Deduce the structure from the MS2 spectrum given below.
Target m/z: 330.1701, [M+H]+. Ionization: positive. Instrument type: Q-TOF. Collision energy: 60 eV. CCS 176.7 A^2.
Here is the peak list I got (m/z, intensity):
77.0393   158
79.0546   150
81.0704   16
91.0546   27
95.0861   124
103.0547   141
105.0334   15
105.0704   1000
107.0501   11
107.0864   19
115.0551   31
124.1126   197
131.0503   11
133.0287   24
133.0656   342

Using [M+H]+, the arithmetic 330.1701 - 1.0073 gives 329.1628 Da for M.
Formula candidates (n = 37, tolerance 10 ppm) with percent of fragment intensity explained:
C19H23NO4 +0.4 ppm, 99%
C12H23N7O2S -1.7 ppm, 100%
C13H24N5O3P +3.5 ppm, 100%
C15H19N7O2 +8.5 ppm, 100%
On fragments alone C19H23NO4 and C15H19N7O2 are a draw. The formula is C19H23NO4 (+0.4 ppm, RDBE 9).
Reading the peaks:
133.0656 C9H9O+, loss of C10H15NO3
124.1126 C8H14N+, loss of C11H10O4
105.0704 C8H9+, loss of C11H15NO4
103.0547 C8H7+, loss of C11H17NO4
95.0861 C7H11+, loss of C12H13NO4
79.0546 C6H7+, loss of C13H17NO4
77.0393 C6H5+, loss of C13H19NO4; phenyl
Fragmentation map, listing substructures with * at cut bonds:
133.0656 *C1CCOc2ccccc21
124.1126 *N1CC2CCCCC2(*)C1
79.0546 *c1ccccc1*
77.0393 *c1ccccc1*
Hence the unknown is C(=O)(C1CCOc2ccccc21)N1CC2CCCCC2(C(=O)O)C1, corresponding to C19H23NO4.
